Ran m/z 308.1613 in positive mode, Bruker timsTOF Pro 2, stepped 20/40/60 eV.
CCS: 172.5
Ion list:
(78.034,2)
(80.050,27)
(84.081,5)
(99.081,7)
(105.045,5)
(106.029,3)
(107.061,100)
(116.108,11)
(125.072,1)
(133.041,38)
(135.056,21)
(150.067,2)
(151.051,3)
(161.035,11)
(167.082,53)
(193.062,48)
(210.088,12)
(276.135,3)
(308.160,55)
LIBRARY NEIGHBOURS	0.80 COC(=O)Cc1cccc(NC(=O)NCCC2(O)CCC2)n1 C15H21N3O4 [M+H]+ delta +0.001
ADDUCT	[M+H]+
FORMULA	C15H21N3O4
SMILES	COCC1(NC(=O)Nc2cccc(CC(=O)OC)n2)CCC1
